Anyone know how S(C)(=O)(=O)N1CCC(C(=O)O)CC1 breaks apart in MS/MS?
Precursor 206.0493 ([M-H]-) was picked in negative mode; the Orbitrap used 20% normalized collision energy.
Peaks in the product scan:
78.9854 = 10 [CH3O2S-]
93.9963 = 8 [CH4NO2S-]
128.0712 = 60 [C6H10NO2-]
162.0588 = 37 [C6H12NO2S-]
206.0485 = 100 [C7H12NO4S-]
